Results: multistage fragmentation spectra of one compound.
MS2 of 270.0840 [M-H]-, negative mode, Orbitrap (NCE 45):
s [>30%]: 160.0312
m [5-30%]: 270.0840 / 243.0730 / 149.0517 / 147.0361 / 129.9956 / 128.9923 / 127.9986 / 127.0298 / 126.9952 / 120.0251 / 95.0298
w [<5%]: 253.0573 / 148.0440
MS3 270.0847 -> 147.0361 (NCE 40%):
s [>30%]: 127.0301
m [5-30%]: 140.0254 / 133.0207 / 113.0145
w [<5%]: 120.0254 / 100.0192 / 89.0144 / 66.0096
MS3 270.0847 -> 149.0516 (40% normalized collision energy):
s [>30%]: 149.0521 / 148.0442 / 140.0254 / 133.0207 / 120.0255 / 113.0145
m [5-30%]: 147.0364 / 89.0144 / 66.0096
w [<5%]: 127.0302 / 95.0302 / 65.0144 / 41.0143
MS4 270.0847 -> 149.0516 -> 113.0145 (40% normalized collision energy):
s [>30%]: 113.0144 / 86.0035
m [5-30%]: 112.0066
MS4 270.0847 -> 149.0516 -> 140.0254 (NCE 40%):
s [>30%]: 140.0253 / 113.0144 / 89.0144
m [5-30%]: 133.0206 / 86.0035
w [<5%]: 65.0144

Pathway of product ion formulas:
C15H10F2N3- -(C7H6FN)-> C8H4FN2-
C15H10F2N3- -(C7H4FN)-> C8H6FN2- -(CH5F)-> C7HN2-
Molecular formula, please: C15H11F2N3. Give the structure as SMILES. Fc1ccc(CNc2ncnc3ccc(F)cc23)cc1. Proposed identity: Spautin-1.
